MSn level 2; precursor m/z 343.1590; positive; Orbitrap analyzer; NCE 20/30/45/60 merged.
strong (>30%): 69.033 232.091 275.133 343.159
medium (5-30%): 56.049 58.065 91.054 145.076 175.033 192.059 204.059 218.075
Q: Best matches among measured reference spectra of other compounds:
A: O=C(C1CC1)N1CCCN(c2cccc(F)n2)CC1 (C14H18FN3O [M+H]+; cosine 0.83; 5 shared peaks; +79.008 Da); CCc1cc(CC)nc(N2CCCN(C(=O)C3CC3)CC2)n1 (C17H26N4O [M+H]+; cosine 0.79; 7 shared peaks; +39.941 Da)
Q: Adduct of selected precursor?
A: [M+H]+
Q: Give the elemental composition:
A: C18H22N4OS
Q: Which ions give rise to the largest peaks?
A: 275.133 C14H19N4S+, 232.091 C12H14N3S+, 218.075 C11H12N3S+, 91.054 C7H7+, 69.033 C4H5O+
Q: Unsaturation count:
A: 10
Q: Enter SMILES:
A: O=C(C1CC1)N1CCCN(c2nnc(Cc3ccccc3)s2)CC1
